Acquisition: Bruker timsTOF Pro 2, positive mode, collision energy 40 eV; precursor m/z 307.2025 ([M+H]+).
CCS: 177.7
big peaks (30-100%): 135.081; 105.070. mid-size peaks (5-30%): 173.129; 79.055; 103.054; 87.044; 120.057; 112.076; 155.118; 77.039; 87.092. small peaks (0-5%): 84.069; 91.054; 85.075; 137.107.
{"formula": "C17H26N2O3", "smiles": "COc1cccc(C(C)N2CCN(CCCC(=O)O)CC2)c1"}
